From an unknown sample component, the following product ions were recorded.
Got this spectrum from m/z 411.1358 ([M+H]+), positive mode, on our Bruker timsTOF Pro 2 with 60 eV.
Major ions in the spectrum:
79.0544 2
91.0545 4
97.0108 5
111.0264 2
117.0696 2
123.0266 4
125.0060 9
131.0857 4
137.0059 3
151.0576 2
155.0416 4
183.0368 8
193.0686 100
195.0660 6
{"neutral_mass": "410.1276", "precursor_ion": "C20H22F3N2O2S+", "fragments": "193.0686 C11H13OS+; 183.0368 C8H5F2N2O+; 155.0416 C7H5F2N2+; 125.0060 C6H5OS+; 97.0108 C5H5S+", "formula": "C20H21F3N2O2S", "rdbe": "10", "groups": "amide, benzene ring, thiophene, trifluoromethyl", "smiles": "CC(=O)Nc1ccc(NC(=O)c2cc3c(s2)CCCCCC3)c(C(F)(F)F)c1", "name": "N-[4-acetamido-2-(trifluoromethyl)phenyl]-4H,5H,6H,7H,8H,9H-cycloocta[b]thiophene-2-carboxamide"}
